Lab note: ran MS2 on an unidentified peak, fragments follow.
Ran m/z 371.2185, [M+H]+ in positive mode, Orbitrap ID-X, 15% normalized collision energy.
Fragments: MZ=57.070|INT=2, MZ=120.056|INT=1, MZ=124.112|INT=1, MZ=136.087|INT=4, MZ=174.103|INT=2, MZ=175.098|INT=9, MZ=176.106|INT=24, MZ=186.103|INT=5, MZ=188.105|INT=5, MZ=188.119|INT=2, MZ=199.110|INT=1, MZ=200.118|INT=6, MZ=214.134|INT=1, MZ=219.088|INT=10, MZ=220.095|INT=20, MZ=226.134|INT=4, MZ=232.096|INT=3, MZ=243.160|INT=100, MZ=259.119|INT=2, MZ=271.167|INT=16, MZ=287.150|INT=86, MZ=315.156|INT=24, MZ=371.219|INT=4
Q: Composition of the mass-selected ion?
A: C19H27N6O2+
Q: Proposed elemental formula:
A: C19H26N6O2
Q: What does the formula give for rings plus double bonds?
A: 10
Q: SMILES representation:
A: CC(C)(C)OC(=O)N1CCN(c2cccc(-n3cc(C4CC4)nn3)n2)CC1
